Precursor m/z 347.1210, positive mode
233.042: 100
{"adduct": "[M+H]+", "formula": "C18H16F2N2O3", "smiles": "O=C1CCN(C(=O)c2ccc(Oc3ccc(F)cc3F)cc2)CCN1", "instrument": "Bruker timsTOF Pro 2", "collision_energy": "20 eV", "ccs": "183.8"}
